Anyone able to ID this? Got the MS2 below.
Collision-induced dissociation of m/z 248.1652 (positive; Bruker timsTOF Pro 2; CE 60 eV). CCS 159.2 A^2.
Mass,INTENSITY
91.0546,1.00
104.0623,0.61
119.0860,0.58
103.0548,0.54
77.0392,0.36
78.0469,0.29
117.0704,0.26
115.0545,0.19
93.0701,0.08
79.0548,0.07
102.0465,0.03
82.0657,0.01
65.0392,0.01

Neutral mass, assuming [M+H]+: 248.1652 - 1.0073 = 247.1579 Da.
5 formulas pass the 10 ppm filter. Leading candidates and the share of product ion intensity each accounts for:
C8H21N7S 0.0 ppm, 11%
C15H21NO2 +2.8 ppm, 100%
C10H22ClN5 +6.3 ppm, 0%
C8H18FN7O +9.1 ppm, 53%
Best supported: C15H21NO2, mass error +2.8 ppm, RDBE 6.
My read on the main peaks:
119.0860 C9H11+, loss of C6H11NO2
117.0704 C9H9+, loss of C6H13NO2
115.0545 C9H7+, loss of C6H15NO2
104.0623 C8H8+, loss of C7H14NO2
103.0548 C8H7+, loss of C7H15NO2
93.0701 C7H9+, loss of C8H13NO2
91.0546 C7H7+, loss of C8H15NO2; benzyl/tropylium
78.0469 C6H6+, loss of C9H16NO2
77.0392 C6H5+, loss of C9H17NO2; phenyl
Substructures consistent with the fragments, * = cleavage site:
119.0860 *Cc1cccc(CC)c1
117.0704 *Cc1cccc(CC)c1
104.0623 *c1cccc(CC)c1
103.0548 *c1cccc(CC)c1
Match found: C15H21NO2 / CCc1cccc(CN2CCC(C(=O)O)CC2)c1
